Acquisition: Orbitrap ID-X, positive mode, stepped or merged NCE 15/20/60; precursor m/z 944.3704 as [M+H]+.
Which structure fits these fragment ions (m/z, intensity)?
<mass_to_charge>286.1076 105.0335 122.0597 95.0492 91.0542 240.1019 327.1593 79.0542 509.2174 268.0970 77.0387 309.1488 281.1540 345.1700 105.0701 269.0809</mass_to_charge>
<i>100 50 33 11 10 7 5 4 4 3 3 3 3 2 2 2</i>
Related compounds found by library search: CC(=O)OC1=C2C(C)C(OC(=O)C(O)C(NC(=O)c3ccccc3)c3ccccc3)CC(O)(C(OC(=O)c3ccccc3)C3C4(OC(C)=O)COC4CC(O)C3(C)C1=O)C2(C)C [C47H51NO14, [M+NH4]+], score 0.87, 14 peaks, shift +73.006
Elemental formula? C50H57NO17
Exercise: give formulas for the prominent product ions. 286.1076 C16H16NO4+; 268.0970 C16H14NO3+; 240.1019 C15H14NO2+; 122.0597 C7H8NO+; 105.0335 C7H5O+; 95.0492 C6H7O+; 91.0542 C7H7+; 79.0542 C6H7+
Which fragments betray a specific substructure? 105.0335 = benzoyl, 91.0542 = benzyl/tropylium, 77.0387 = phenyl
Functional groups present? ester, amide, ketone, alcohol, glycoside, benzene ring
Which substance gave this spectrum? 10-Deacetyl-7-xylosyl Paclitaxel
2D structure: CC(=O)OC12COC1CC(OC1OCC(O)C(O)C1O)C1(C)C(=O)C(O)C3=C(C)C(OC(=O)C(O)C(NC(=O)c4ccccc4)c4ccccc4)CC(O)(C(OC(=O)c4ccccc4)C21)C3(C)C
Genus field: Taxus
